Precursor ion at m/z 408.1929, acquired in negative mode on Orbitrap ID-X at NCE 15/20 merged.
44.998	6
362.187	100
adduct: [M+HCOO]-
formula: C22H25N3O2
precursor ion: C23H26N3O4-
fragments: 362.187 C22H24N3O2-
rdbe: 12
smiles: CCOc1cccc2[nH]cc(CC(=O)NCC3(c4ccccn4)CCC3)c12
